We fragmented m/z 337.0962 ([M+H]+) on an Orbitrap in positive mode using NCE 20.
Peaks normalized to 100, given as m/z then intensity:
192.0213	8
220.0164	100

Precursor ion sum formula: C16H18ClN2O4+
The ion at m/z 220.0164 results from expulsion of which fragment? C5H11NO2
Determine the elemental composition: C16H17ClN2O4
Q: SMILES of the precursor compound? c12cccnc1c(OCC(=O)NCCCCC(=O)O)ccc2Cl
